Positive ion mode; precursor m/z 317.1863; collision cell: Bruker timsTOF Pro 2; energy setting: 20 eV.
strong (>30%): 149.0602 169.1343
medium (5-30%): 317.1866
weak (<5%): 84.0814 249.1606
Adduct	[M+H]+
Candidate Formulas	C10H26ClFN6O2 (+0.1 ppm), C18H24N2O3 (+1.0 ppm), C12H26F2N2O5 (-6.2 ppm); 24 CHNOPSFCl formulas within 10 ppm
Formula	C18H24N2O3
Smiles	CCc1ccc(O)c(C(=O)N2CCC(NC(=O)C3CC3)CC2)c1
